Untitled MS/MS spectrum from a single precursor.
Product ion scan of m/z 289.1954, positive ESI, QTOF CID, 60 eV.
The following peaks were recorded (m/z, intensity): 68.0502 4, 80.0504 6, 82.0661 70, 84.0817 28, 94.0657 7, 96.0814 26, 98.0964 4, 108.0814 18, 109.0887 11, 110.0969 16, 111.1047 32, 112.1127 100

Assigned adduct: [M+H]+. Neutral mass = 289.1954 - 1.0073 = 288.1881 Da.
Accurate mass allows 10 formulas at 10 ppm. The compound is C14H28N2O2S (+3.4 ppm, 2 rings plus double bonds).
Fragments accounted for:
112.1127 C7H14N+, loss of C7H15NO2S
111.1047 C7H13N+, loss of C7H16NO2S
110.0969 C7H12N+, loss of C7H17NO2S
109.0887 C7H11N+, loss of C7H18NO2S
108.0814 C7H10N+, loss of C7H19NO2S
96.0814 C6H10N+, loss of C8H19NO2S
94.0657 C6H8N+, loss of C8H21NO2S
84.0817 C5H10N+, loss of C9H19NO2S; tetrahydropyridinium (piperidine type)
82.0661 C5H8N+, loss of C9H21NO2S
Cleaved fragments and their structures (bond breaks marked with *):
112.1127 *CN1CCCCC1C
111.1047 *CN1CCCCC1C
110.0969 *CN1CCCCC1C
96.0814 *N1CCCCC1C
Top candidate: 1-[2-(1-methanesulfonylpiperidin-4-yl)ethyl]-2-methylpiperidine, C14H28N2O2S, SMILES CC1CCCCN1CCC1CCN(S(C)(=O)=O)CC1
